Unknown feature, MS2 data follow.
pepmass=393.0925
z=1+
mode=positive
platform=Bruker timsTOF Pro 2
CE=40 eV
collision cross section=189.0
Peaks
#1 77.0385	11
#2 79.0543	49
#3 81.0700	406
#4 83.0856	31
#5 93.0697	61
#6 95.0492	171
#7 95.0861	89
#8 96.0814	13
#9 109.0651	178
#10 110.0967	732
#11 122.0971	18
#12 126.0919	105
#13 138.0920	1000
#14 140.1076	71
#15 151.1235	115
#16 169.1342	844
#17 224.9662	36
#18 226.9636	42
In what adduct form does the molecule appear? [M+H]+
Neutral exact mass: 392.0848
Elemental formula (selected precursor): C17H22BrN4O2+
Write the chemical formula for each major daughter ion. 169.1342 C9H17N2O+, 138.0920 C8H12NO+, 110.0967 C7H12N+, 109.0651 C7H9O+, 81.0700 C6H9+
Peak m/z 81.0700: C6H9+
What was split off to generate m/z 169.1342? C8H5BrN2O
Elemental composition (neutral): C17H21BrN4O2
Structure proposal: CNC(=O)C1CCCCC1NCc1nnc(-c2ccccc2Br)o1
